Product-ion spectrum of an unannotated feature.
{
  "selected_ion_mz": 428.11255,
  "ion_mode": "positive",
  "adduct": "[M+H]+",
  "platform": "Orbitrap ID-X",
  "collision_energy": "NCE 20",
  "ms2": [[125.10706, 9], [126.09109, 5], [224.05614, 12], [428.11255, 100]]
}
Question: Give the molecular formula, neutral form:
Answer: C18H25N3O3S3
Question: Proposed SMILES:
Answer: CC(C)(C)c1csc(-c2csc(S(=O)(=O)NCCCN3CCCC3=O)c2)n1
